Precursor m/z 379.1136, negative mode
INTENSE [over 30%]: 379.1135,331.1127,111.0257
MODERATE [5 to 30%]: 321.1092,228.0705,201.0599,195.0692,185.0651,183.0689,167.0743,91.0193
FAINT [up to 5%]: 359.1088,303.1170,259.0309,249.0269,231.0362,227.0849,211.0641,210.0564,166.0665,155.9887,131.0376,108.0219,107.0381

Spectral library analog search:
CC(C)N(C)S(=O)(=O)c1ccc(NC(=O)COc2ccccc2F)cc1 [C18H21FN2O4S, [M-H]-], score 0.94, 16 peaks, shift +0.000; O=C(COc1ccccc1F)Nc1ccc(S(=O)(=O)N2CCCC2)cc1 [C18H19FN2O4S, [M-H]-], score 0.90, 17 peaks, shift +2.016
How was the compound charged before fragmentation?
[M-H]-
Mass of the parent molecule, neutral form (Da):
380.1206
Formula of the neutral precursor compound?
C18H21FN2O4S
Substructures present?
amide, sulfonamide, benzene ring, aryl fluoride
Which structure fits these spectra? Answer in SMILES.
CCN(CC)S(=O)(=O)c1ccc(NC(=O)COc2ccccc2F)cc1
MS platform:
Bruker timsTOF Pro 2
Collision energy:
20/40/60 eV combined
CCS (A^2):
194.1
